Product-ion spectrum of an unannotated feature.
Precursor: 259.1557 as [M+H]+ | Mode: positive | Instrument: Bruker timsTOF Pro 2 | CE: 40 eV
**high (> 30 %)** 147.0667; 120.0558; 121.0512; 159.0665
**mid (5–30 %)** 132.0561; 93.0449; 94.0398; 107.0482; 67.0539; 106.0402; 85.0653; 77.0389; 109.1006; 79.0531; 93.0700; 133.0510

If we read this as [M+H]+, the neutral should be 259.1557 - 1.0073 = 258.1484 Da.
10 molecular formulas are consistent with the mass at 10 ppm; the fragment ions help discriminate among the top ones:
C14H18N4O +1.4 ppm, 98%
C11H19FN4O2 -3.0 ppm, 28%
C12H23N2O2P -5.0 ppm, 22%
C13H22O5 +6.6 ppm, 58%
C7H15FN10 +7.4 ppm, 65%
m/z 109.1006 fits C14H18N4O (as C8H13+) and rules out C7H15FN10.
Fragment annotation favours C14H18N4O, with a +1.4 ppm error and RDBE of 8.
Assign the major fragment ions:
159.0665 C8H7N4+, loss of C6H12O
147.0667 C7H7N4+, loss of C7H12O
132.0561 C7H6N3+, loss of C7H13NO
121.0512 C5H5N4+, loss of C9H14O
120.0558 C6H6N3+, loss of C8H13NO
Likely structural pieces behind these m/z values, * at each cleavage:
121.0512 *Nc1cnc(C#N)cn1
So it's N#Cc1cnc(NC2CCOC3(CCCC3)C2)cn1, which fits C14H18N4O.
WARNING: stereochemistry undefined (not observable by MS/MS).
